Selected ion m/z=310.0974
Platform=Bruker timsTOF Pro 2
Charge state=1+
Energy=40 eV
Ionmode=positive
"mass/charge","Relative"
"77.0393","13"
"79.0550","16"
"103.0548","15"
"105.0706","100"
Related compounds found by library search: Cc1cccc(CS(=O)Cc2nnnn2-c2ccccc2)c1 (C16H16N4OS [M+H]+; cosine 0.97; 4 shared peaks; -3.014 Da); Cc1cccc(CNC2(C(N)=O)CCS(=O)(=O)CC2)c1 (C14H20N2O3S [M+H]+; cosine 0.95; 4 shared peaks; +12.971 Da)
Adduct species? [M+H]+
Formulas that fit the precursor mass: C12H15N5O3S (+1.8 ppm), C11H20ClN3O3S (-4.1 ppm), C10H17F5NO2P (-5.1 ppm), C11H19NO7S (+6.1 ppm), C9H19N5O3S2 (-9.1 ppm); 50 CHNOPSFCl formulas within 10 ppm
What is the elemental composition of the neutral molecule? C12H15N5O3S
Main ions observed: 105.0706 C8H9+, 103.0548 C8H7+, 77.0393 C6H5+
Moieties: amide, sulfonamide, benzene ring
Q: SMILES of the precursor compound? CNC(=O)c1nn[nH]c1NS(=O)(=O)c1ccc(C)cc1C
Identity: 5-(2,4-dimethylbenzenesulfonamido)-N-methyl-1H-1,2,3-triazole-4-carboxamide
